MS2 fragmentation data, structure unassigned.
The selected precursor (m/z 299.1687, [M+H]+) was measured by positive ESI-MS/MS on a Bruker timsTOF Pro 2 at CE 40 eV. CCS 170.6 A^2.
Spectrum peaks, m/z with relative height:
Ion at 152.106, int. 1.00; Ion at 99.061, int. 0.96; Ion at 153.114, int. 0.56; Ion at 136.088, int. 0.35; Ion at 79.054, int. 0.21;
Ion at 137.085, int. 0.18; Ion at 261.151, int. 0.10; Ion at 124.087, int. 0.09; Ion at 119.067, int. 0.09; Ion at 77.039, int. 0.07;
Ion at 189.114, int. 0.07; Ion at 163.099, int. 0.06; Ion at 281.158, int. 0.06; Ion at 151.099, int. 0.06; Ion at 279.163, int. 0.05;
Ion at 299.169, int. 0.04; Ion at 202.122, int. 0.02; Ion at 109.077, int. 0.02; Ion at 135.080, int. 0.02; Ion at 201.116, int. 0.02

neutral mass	298.1605
fragments	261.151 C14H18FN4+, 153.114 C7H13N4+, 124.087 C6H10N3+, 99.061 C6H8F+, 79.054 C6H7+
formula	C14H20F2N4O
groups	amide; aniline nitrogen; pyrimidine
smiles	n1ccc(CNC(=O)C2CCCC(F)(F)C2)nc1N(C)C
